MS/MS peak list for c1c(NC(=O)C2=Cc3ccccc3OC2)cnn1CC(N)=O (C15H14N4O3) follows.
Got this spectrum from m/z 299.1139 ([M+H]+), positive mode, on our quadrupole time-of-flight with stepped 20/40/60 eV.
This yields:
**LARGE (30-100%)** 299.114,254.093,205.072,159.044,131.049,115.055
**MEDIUM (5-30%)** 242.092,226.073,197.071,148.051,133.064,122.035,107.049,103.054,77.039
**SMALL (0-5%)** 198.078,193.073,182.061,161.058,89.039
Collision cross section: 177.3
